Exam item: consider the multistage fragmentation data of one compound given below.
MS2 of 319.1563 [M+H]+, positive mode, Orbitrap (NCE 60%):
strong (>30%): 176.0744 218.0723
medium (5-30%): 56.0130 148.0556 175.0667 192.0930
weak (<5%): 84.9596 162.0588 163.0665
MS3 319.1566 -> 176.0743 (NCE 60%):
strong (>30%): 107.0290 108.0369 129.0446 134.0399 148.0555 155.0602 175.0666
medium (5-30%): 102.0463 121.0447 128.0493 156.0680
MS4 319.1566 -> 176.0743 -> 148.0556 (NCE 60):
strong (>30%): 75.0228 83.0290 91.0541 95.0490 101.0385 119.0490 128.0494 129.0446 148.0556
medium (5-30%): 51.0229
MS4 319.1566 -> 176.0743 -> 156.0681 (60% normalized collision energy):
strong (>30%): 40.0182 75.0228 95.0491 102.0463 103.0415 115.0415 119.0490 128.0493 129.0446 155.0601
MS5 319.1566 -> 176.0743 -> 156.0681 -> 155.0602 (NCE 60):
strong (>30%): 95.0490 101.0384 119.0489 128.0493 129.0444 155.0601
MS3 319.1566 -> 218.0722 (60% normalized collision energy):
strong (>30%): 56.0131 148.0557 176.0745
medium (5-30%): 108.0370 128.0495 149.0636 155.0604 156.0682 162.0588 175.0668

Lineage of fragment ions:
C16H20FN4O2+ -(C6H11N2O2)-> C10H9FN2+ -(CH2N)-> C9H7FN+
C16H20FN4O2+ -(C6H11N2O2)-> C10H9FN2+ -(FH)-> C10H8N2+ -(H)-> C10H7N2+
C16H20FN4O2+ -(C5H11NO)-> C11H9FN3O+
Q: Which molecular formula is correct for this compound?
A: C16H19FN4O2
Q: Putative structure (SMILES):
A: CC1(NC(=O)NCc2ccc(-n3ccnc3)c(F)c2)CCOC1
Q: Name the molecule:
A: 1-{[3-fluoro-4-(1H-imidazol-1-yl)phenyl]methyl}-3-(3-methyloxolan-3-yl)urea
